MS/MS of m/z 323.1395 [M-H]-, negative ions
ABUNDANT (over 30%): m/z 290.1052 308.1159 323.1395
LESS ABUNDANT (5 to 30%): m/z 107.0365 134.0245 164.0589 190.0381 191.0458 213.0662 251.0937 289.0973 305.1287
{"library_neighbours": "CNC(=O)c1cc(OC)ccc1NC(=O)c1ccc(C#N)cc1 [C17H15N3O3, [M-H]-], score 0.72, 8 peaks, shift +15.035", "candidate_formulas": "C19H20N2O3 (-1.9 ppm), C16H30Cl2S (+6.9 ppm), C18H25ClO3 (-7.5 ppm); 43 CHNOPSFCl formulas within 10 ppm", "formula": "C19H20N2O3", "fragments": "308.1159 C18H16N2O3-; 290.1052 C18H14N2O2-; 289.0973 C18H13N2O2-", "smiles": "CNC(=O)c1cc(OC)ccc1NC(=O)C1CC1c1ccccc1", "instrument": "Bruker timsTOF Pro 2", "collision_energy": "20/40/60 eV combined", "ccs": "196.0"}
